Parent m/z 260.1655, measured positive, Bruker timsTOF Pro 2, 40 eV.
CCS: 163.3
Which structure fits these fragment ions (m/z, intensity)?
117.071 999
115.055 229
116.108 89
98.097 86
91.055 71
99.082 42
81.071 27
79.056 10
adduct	[M+H]+
formula	C16H21NO2
precursor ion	C16H22NO2+
rdbe	7
smiles	CC1(CO)CCCN1C(=O)C1Cc2ccccc2C1
